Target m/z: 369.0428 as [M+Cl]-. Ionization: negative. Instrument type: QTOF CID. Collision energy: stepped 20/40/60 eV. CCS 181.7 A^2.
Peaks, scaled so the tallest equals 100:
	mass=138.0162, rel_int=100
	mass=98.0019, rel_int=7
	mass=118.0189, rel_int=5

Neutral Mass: 334.0729
Precursor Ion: C17H10ClF4N2O-
Formula: C17H10F4N2O
Smiles: N#Cc1cc(F)c(C(=O)NC2CC2c2c(F)cccc2F)c(F)c1
